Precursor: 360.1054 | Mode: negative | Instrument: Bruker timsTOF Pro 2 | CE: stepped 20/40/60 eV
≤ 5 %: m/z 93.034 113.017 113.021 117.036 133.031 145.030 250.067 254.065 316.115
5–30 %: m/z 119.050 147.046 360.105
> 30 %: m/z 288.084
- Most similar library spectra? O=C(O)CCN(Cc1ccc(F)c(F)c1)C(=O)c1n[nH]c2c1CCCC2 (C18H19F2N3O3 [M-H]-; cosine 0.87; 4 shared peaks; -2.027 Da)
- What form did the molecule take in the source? [M-H]-
- Which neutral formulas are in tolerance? C19H17F2NO4 (+0.3 ppm), C11H21F2N3O6S (+2.1 ppm), C19H18ClF2N3 (-8.5 ppm); 89 CHNOPSFCl formulas within 10 ppm
- Which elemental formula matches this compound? C19H17F2NO4
- Compound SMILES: O=C(O)CCN(Cc1ccc(F)c(F)c1)C(=O)C1Cc2ccccc2O1
